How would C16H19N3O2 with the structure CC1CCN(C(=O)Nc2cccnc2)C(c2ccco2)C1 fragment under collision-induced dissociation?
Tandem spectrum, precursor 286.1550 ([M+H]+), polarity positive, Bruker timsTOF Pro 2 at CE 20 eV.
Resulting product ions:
**strong** 121.0403 [C6H5N2O+]; 149.0967 [C10H13O+]; 166.1232 [C10H16NO+]; 286.1557 [C16H20N3O2+]
**weak** 148.1126 [C10H14N+]
Collision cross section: 170.9
